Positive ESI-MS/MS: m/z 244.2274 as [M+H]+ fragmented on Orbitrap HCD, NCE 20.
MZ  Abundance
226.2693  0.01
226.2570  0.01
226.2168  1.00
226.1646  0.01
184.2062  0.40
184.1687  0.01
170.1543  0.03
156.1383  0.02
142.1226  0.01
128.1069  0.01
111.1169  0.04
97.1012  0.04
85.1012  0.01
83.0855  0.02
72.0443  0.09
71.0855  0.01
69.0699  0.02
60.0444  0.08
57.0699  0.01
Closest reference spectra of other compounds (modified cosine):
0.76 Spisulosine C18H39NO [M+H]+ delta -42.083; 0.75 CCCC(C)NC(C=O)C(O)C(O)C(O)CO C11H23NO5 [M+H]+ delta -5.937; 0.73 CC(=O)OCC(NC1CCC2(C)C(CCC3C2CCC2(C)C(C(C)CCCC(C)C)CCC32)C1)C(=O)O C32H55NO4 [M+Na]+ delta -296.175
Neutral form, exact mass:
243.2198
Possible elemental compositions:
C14H29NO2 (+1.2 ppm)
Neutral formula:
C14H29NO2
What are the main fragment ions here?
226.2168 C14H28NO+; 184.2062 C12H26N+; 111.1169 C8H15+; 97.1012 C7H13+; 72.0443 C3H6NO+; 60.0444 C2H6NO+
SMILES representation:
CC(C)(O)CCCCCCCCCNC(C)=O
Q: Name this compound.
N-(10-hydroxy-10-methylundecyl)acetamide
